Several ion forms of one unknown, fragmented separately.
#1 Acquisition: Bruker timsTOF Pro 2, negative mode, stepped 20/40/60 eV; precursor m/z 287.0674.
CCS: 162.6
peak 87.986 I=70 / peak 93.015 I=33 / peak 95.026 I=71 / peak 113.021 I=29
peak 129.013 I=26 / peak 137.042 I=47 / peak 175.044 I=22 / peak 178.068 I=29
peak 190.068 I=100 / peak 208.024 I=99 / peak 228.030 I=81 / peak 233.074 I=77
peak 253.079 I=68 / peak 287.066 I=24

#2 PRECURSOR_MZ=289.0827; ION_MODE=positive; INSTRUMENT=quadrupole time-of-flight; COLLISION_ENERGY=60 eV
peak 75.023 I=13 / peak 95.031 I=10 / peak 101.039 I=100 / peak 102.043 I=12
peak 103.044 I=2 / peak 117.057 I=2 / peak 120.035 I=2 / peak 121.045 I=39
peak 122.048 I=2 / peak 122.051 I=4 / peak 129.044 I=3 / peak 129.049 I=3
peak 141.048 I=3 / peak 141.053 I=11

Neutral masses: 288.0747 from 287.0674 as [M-H]-, 288.0754 from 289.0827 as [M+H]+.
FORMULA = C12H14F2N2O2S
FRAGMENTS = from the [M-H]- precursor, 228.030 C10H8F2NOS-, 208.024 C10H7FNOS-, 178.068 C10H9FNO-, 113.021 C6H3F2-, 87.986 C2H2NOS-
SMILES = CC(NC(=O)CSCC(N)=O)c1ccc(F)cc1F
